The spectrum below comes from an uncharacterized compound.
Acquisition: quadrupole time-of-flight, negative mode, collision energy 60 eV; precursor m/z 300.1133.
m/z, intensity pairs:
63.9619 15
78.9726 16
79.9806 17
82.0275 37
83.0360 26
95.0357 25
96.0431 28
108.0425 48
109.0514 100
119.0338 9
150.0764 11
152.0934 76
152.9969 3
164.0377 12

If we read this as [M-H]-, the neutral should be 300.1133 + 1.0073 = 301.1206 Da.
Within 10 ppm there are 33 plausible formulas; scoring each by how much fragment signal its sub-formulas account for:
C11H19N5O3S -0.9 ppm, 99%
C7H18F2N7O2P -7.3 ppm, 89%
C9H16FN9S -9.2 ppm, 89%
m/z 79.9806 fits H2NO2S- from C11H19N5O3S but has no sub-formula in C9H16FN9S.
best_formula=C11H19N5O3S ppm_error=-0.9 rdbe=5
Consistent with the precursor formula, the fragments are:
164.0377 C5H10NO3S-, loss of C6H8N4
152.0934 C6H10N5-, loss of C5H8O3S
109.0514 C4H5N4-, loss of C7H13NO3S
95.0357 C3H3N4-, loss of C8H15NO3S
83.0360 C2H3N4-, loss of C9H15NO3S
79.9806 H2NO2S-, loss of C11H16N4O
78.9726 HNO2S-, loss of C11H17N4O
63.9619 O2S-, loss of C11H18N5O
Substructures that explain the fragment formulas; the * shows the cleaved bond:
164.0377 *N(*)S(=O)(=O)CC1CCOC1
152.0934 *N1CCN(c2nc[nH]n2)CC1
83.0360 *N(*)c1nc[nH]n1
So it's O=S(=O)(CC1CCOC1)N1CCN(c2nc[nH]n2)CC1, which fits C11H19N5O3S.
